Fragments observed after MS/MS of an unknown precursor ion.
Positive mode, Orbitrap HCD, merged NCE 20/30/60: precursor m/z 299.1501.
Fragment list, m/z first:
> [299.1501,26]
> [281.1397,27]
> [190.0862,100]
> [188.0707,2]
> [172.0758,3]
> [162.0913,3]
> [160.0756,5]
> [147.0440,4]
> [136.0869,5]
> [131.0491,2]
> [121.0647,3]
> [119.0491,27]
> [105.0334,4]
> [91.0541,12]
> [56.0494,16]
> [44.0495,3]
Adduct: [M+H]+
Precursor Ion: C16H19N4O2+
Neutral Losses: H2O (water) to 281.1397
Diagnostic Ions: 91.0541 = benzyl/tropylium
Formula: C16H18N4O2
Smiles: Cc1cnc(NCCN2Cc3ccccc3OCC2=O)nc1
